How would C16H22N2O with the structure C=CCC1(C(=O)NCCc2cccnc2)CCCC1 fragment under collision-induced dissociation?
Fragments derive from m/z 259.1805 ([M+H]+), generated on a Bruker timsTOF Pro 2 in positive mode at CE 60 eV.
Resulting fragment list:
weak: 80.050 / 92.050 / 104.049
medium: 78.034 / 77.039 / 93.057 / 79.054 / 121.076
strong: 106.065
